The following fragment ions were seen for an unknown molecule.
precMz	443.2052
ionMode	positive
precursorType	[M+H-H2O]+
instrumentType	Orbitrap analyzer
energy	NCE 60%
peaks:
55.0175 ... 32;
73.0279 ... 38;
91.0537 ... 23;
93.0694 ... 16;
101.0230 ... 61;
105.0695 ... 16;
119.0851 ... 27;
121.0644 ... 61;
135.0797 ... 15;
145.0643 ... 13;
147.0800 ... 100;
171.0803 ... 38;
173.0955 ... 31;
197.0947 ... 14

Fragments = 173.0955 C12H13O+; 171.0803 C12H11O+; 147.0800 C10H11O+; 121.0644 C8H9O+; 119.0851 C9H11+; 101.0230 C4H5O3+; 73.0279 C3H5O2+; 55.0175 C3H3O+
Formula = C25H32O8
Groups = carboxylic acid; ester; ketone; alcohol; steroid-type tetracycle
Smiles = CC12C=CC(=O)C=C1CCC1C2C(O)CC2(C)C1CCC2(O)C(=O)COC(=O)CCC(=O)O
Name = Prednisolone hemisuccinate
